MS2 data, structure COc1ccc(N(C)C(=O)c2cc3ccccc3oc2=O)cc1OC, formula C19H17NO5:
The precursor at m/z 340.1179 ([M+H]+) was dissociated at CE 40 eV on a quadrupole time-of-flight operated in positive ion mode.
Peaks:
DOMINANT (>30%): [152.0711 [C8H10NO2+]; 173.0239 [C10H5O3+]]
INTERMEDIATE (5-30%): [101.0390 [C8H5+]; 145.0289 [C9H5O2+]; 167.0947 [C9H13NO2+]]
MINOR (<5%): [89.0388 [C7H5+]; 124.0761 [C7H10NO+]]
